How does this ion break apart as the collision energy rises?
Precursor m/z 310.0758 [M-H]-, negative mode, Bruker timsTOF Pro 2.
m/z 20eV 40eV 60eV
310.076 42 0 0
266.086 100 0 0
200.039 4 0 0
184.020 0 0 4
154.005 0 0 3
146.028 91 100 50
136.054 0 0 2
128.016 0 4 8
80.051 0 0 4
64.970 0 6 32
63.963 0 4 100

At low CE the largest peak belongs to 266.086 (C13H16NO3S-); by high CE, 63.963 (O2S-) is largest.
1. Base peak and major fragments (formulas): 266.086 C13H16NO3S-; 146.028 C5H8NO2S-; 64.970 HO2S-; 63.963 O2S-
2. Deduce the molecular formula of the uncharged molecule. C14H17NO5S
3. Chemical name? 3-[(cyclopent-2-en-1-yl)sulfamoyl]-5-(methoxymethyl)benzoic acid
4. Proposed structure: COCc1cc(C(=O)O)cc(S(=O)(=O)NC2C=CCC2)c1
